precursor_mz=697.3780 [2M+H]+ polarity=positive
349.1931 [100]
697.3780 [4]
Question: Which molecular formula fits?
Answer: C19H25FN2O3
Question: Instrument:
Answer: Bruker timsTOF Pro 2
Question: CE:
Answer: 20 eV
Question: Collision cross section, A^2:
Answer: 263.2
